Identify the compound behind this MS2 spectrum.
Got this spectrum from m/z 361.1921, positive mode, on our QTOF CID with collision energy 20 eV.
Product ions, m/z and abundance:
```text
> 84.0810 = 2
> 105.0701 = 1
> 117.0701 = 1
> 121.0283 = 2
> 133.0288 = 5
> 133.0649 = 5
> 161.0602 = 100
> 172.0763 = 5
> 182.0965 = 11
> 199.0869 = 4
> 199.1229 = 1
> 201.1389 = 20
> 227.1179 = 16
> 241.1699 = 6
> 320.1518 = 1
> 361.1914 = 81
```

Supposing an [M+H]+ ion, M works out to 361.1921 - 1.0073 = 360.1848 Da.
My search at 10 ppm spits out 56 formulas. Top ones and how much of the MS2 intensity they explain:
C20H25FN2O3 -0.3 ppm, 99%
C11H27F2N6O3P -0.6 ppm, 92%
C23H24N2O2 +2.9 ppm, 100%
C20H28N2O2S -6.5 ppm, 99%
Looks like C23H24N2O2 is the answer: fragments fit, +2.9 ppm, RDBE 13.
Going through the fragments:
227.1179 C14H15N2O+, loss of C9H10O
201.1389 C13H17N2+, loss of C10H8O2
199.0869 C12H11N2O+, loss of C11H14O
182.0965 C13H12N+, loss of C10H13NO2
172.0763 C11H10NO+, loss of C12H15NO
161.0602 C10H9O2+, loss of C13H16N2
133.0649 C9H9O+, loss of C14H16N2O
133.0288 C8H5O2+, loss of C15H20N2
Annotated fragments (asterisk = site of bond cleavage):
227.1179 *C(=O)N1CCC(c2c[nH]c3ccccc23)CC1
201.1389 *N1CCC(c2c[nH]c3ccccc23)CC1
182.0965 *CCC(CC*)c1c[nH]c2ccccc12
161.0602 *C(=O)c1ccccc1OCC=C
This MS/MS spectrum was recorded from C=CCOc1ccccc1C(=O)N1CCC(c2c[nH]c3ccccc23)CC1, which has the formula C23H24N2O2.
